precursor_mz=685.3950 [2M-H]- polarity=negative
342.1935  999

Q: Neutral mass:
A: 343.2008
Q: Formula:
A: C18H25N5O2
Q: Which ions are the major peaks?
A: 342.1935 C18H24N5O2-
Q: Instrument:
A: Bruker timsTOF Pro 2
Q: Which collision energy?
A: 20 eV
Q: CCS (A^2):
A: 266.8
